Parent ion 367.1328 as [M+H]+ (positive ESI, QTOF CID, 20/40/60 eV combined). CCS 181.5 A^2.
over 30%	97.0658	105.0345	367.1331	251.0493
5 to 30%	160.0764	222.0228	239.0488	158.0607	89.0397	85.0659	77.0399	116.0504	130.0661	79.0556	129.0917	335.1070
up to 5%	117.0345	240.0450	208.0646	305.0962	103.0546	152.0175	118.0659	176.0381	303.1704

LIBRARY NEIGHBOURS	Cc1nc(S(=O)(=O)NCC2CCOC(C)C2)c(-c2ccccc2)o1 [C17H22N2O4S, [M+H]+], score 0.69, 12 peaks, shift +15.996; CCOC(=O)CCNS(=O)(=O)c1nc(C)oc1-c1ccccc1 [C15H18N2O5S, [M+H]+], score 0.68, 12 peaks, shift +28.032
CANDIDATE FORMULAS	C25H18O3 (-0.2 ppm), C17H22N2O5S (+1.6 ppm), C13H16ClFN10 (+6.4 ppm), C23H17F3O (+6.5 ppm); 113 CHNOPSFCl formulas within 10 ppm
FORMULA	C17H22N2O5S
PRECURSOR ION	C17H23N2O5S+
FRAGMENTS	251.0493 C11H11N2O3S+; 239.0488 C10H11N2O3S+; 222.0228 C10H8NO3S+; 160.0764 C10H10NO+; 97.0658 C6H9O+
GROUPS	methoxy; sulfonamide; benzene ring
SMILES	COCC1(CNS(=O)(=O)c2nc(C)oc2-c2ccccc2)CCCO1
